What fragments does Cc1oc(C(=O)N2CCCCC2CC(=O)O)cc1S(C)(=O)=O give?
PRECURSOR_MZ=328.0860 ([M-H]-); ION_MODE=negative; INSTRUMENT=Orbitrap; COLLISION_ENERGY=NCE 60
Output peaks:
[78.9853,100]
[63.9619,17]
[65.0027,11]
[159.0115,10]
